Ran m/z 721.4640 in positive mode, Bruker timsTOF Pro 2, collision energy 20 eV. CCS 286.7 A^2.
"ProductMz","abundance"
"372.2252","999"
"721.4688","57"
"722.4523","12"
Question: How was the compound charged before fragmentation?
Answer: [2M+Na]+
Question: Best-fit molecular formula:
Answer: C19H31N3O3
